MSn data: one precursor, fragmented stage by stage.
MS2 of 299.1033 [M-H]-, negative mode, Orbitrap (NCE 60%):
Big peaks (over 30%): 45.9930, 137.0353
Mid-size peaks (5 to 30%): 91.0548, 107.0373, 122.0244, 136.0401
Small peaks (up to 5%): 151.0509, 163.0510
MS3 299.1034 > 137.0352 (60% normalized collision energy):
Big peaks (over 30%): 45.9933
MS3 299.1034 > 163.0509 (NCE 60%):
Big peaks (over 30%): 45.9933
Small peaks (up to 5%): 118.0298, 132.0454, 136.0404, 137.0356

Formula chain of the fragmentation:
C16H15N2O4- -(C10H10O2)-> C6H5N2O2-
C16H15N2O4- -(C8H8O2)-> C8H7N2O2-
formula: C16H16N2O4
class: Benzenoids > Benzene and substituted derivatives > Benzoic acids and derivatives
smiles: O=C(O)c1cc([N+](=O)[O-])ccc1NCCCc1ccccc1
name: NPPB
